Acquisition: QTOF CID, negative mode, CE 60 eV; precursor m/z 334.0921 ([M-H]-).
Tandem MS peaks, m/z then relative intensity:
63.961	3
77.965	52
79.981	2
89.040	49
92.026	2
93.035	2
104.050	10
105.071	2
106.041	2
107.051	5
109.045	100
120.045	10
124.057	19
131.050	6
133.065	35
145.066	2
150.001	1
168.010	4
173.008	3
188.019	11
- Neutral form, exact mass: 335.0991
- Formulas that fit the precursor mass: C17H18FNO3S (+0.7 ppm), C11H18ClN5O5 (-0.8 ppm), C12H14ClN9O (-4.8 ppm), C9H19F2N3O6S (+9.3 ppm), C14H22FNO3S2 (-9.4 ppm); 69 CHNOPSFCl formulas within 10 ppm
- Candidate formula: C17H18FNO3S
- What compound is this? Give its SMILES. Cc1cccc(F)c1S(=O)(=O)NCC1CCOc2ccccc21
